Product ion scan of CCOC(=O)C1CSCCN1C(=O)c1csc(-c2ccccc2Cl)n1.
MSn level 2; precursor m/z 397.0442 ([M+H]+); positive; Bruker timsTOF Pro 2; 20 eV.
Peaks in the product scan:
mz,intensity,formula
221.9783,26,C10H5ClNOS+
239.9893,3,
323.0075,100,C14H12ClN2OS2+
351.0031,27,C15H12ClN2O2S2+
397.0452,29,C17H18ClN2O3S2+
CCS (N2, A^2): 187.4
